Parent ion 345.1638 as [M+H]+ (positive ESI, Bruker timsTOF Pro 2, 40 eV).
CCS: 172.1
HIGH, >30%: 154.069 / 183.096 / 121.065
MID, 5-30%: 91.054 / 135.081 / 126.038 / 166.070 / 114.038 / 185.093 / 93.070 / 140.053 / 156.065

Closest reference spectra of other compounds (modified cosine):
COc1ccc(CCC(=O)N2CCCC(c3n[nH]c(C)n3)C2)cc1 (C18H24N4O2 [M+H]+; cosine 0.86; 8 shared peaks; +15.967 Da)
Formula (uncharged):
C19H24N2O2S
Main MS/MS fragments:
183.096 C9H15N2S+; 166.070 C9H12NS+; 154.069 C8H12NS+; 135.081 C9H11O+; 126.038 C6H8NS+; 121.065 C8H9O+; 114.038 C5H8NS+; 91.054 C7H7+
Tentative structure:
COc1ccccc1CCC(=O)N1CCCC(c2nc(C)cs2)C1
